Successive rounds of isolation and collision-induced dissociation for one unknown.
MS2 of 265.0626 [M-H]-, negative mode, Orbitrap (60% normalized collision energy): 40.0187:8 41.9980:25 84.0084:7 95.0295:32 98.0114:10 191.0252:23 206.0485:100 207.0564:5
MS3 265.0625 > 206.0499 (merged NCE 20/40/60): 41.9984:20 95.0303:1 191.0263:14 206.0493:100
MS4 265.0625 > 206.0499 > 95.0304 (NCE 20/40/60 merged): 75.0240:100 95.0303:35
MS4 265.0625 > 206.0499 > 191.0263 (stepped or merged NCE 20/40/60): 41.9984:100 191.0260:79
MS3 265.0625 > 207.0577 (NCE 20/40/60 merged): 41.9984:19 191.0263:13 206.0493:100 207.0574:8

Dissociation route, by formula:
C12H10FN2O4- -(C2H3O2)-> C10H7FN2O2- -(C4H3N2O2)-> C6H4F-
C12H10FN2O4- -(C2H3O2)-> C10H7FN2O2- -(CH3)-> C9H4FN2O2-
C12H10FN2O4- -(C2H2O2)-> C10H8FN2O2-
Elemental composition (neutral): C12H11FN2O4. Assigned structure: CC1(c2ccc(F)cc2)NC(=O)N(CC(=O)O)C1=O.
